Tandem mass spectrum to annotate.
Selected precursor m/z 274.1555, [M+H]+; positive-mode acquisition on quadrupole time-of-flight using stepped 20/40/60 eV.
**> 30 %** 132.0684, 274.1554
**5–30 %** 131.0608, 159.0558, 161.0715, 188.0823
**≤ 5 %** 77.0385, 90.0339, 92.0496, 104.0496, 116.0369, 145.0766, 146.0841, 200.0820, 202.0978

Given [M+H]+, one obtains M = 274.1555 - 1.0073 = 273.1482 Da.
Candidate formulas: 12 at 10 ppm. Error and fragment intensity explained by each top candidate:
C8H19N9S -0.7 ppm, 41%
C7H21ClFN7O +0.8 ppm, 28%
C15H19N3O2 +1.8 ppm, 100%
C10H20ClN7 +5.0 ppm, 36%
C8H16FN9O +7.5 ppm, 79%
The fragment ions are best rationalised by C15H19N3O2 (delta +1.8 ppm, RDBE 8).
Candidate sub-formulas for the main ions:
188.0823 C10H10N3O+, loss of C5H10O
161.0715 C9H9N2O+, loss of C6H11NO
159.0558 C9H7N2O+, loss of C6H13NO
132.0684 C8H8N2+, loss of C7H12NO2
131.0608 C8H7N2+, loss of C7H13NO2
104.0496 C7H6N+, loss of C8H14N2O2
92.0496 C6H6N+, loss of C9H14N2O2
We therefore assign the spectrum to CC1CN(C(=O)c2ccc3c(c2)ncn3C)CCCO1, a compound of formula C15H19N3O2.
